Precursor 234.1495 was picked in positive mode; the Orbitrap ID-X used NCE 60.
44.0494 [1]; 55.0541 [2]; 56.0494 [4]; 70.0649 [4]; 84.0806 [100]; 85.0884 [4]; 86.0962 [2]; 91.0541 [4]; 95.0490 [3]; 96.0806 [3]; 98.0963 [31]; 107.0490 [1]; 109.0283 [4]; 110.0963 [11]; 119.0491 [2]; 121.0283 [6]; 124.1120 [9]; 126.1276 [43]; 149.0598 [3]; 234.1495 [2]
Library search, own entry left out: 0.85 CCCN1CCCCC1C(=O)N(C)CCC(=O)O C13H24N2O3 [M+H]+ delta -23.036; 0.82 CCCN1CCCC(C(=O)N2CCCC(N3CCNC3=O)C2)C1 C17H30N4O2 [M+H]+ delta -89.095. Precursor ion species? [M+H]+. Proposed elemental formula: C14H19NO2. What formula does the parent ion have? C14H20NO2+. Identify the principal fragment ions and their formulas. 126.1276 C8H16N+; 98.0963 C6H12N+; 84.0806 C5H10N+. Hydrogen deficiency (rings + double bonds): 6. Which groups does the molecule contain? tertiary amine; benzene ring; piperidine. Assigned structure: c1ccc2c(c1)OCC(CN1CCCCC1)O2. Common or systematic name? Piperoxan.
